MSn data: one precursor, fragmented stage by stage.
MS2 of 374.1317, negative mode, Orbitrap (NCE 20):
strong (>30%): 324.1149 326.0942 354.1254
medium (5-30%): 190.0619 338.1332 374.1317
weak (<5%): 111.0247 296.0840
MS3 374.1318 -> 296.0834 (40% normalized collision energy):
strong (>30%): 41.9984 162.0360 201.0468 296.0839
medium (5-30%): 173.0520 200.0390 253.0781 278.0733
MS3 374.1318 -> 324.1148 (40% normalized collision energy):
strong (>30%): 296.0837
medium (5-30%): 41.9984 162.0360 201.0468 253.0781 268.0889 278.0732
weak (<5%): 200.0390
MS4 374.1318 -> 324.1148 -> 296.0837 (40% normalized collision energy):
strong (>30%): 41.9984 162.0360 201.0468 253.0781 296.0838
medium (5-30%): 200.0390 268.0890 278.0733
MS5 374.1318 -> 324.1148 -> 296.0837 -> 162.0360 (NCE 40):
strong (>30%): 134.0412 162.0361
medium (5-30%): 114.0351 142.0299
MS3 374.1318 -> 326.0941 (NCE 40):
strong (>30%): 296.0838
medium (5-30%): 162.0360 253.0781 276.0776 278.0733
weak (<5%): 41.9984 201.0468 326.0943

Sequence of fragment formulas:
C19H18F2N3O3- -(CH3FO)-> C18H15FN3O2- -(C2H4)-> C16H11FN3O2- -(C7H6N2O)-> C9H5FNO-
C19H18F2N3O3- -(C2H5F)-> C17H13FN3O3-
{"adduct": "[M-H]-", "formula": "C19H19F2N3O3", "smiles": "O=C(NCc1nc2c(c(=O)[nH]1)COCC2)C1(c2c(F)cccc2F)CCC1"}
